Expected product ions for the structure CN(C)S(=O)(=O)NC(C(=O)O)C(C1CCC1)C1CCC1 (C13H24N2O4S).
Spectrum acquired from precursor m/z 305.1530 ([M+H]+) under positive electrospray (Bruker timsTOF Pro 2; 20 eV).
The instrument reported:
- S, > 30 %: 137.039	259.148
- M, 5–30 %: 108.012	135.118	152.144	305.154
- W, ≤ 5 %: 93.071	107.087	125.039	191.085
CCS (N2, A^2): 167.0
